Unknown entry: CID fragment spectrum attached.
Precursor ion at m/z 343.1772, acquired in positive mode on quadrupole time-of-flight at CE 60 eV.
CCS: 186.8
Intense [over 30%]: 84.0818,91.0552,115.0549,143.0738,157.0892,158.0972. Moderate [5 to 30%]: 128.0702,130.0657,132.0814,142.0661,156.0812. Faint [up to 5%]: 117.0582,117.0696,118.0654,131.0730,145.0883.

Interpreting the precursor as [M+H]+ gives M = 343.1772 - 1.0073, i.e. 342.1699 Da.
Elemental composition C18H22N4O3 (+2.1 ppm, RDBE 10), picked from 47 formulas within 10 ppm.
Fragment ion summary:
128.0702 C6H10NO2+, loss of C12H13N3O
117.0582 C8H7N+, loss of C10H16N3O3
91.0552 C7H7+, loss of C11H16N4O3
84.0818 C5H10N+, loss of C13H13N3O3; tetrahydropyridinium (piperidine type)
Portions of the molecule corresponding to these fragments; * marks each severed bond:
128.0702 *N1CCCCC1C(=O)O
91.0552 *c1ccc(C)cc1
84.0818 *C1CCCCN1*
ID: O=C(Cc1nnn(-c2ccc(C)cc2)c1C)N1CCCCC1C(=O)O  FORMULA: C18H22N4O3
